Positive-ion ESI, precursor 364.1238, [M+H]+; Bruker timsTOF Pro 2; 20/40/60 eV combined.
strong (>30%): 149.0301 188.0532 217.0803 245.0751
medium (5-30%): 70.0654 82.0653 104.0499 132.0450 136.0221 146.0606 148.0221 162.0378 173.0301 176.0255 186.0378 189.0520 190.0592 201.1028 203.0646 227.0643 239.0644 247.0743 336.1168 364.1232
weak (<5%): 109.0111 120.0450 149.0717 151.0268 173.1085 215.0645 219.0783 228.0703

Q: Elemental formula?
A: C19H17N5OS
Q: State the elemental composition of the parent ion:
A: C19H18N5OS+
Q: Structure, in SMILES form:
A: O=C(Cn1nnc2ccccc21)N1CCCC1c1nc2ccccc2s1
Q: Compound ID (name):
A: 1-[2-(1,3-benzothiazol-2-yl)pyrrolidin-1-yl]-2-(1H-1,2,3-benzotriazol-1-yl)ethan-1-one
